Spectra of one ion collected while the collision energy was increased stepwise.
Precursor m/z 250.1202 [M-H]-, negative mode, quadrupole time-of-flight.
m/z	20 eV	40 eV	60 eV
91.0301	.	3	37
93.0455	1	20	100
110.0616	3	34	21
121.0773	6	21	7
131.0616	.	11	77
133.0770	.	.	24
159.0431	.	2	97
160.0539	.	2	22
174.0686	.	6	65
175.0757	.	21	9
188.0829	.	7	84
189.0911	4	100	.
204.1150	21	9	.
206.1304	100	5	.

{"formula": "C12H17N3O3", "smiles": "CC(C)c1ncncc1C(=O)N(C)C(C)C(=O)O"}
